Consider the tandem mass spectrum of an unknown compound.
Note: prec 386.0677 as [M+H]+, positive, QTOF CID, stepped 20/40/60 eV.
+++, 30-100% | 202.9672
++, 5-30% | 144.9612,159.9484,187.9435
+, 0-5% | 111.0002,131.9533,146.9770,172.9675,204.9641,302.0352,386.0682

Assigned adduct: [M+H]+. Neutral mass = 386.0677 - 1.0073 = 385.0604 Da.
We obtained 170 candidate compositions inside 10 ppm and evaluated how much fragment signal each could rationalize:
C12H18ClFN3O6P -0.4 ppm, 100%
C11H18F2N5O2PS2 -0.9 ppm, 100%
C13H16N5O5PS -1.4 ppm, 100%
C12H20NO9PS +2.0 ppm, 100%
C16H17Cl2N3O4 +2.1 ppm, 100%
Candidate C16H17Cl2N3O4 preferred (+2.1 ppm, RDBE 9); candidates such as C13H16N5O5PS achieve the same coverage only with more heteroatom kinds.
Sub-formulas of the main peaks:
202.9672 C8H5Cl2O2+, loss of C8H13N3O2
144.9612 C6H3Cl2+, loss of C10H15N3O4
Fragment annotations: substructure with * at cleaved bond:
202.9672 *C(=O)c1cc(Cl)c(Cl)cc1OC
144.9612 *c1cc(Cl)c(Cl)cc1*
Output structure COc1cc(Cl)c(Cl)cc1C(=O)N1CC(OC)CC1c1nc(C)no1, formula C16H17Cl2N3O4.
